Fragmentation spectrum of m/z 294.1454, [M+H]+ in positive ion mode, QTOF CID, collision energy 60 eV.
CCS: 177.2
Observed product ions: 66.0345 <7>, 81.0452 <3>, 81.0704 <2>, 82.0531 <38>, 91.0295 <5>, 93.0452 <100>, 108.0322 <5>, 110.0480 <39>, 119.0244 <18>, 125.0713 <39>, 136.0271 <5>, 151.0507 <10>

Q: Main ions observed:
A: 151.0507 C7H7N2O2+, 136.0271 C6H4N2O2+, 125.0713 C6H9N2O+, 119.0244 C6H3N2O+, 110.0480 C5H6N2O+, 93.0452 C5H5N2+, 82.0531 C4H6N2+, 66.0345 C4H4N+
Q: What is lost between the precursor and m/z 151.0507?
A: C7H13NO2
Q: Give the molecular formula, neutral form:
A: C14H19N3O4
Q: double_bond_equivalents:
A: 7
Q: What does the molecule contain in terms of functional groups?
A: carboxylic acid, methoxy, urea, pyridine
Q: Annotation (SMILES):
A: COc1cc(NC(=O)NC2CCC(C(=O)O)CC2)ccn1
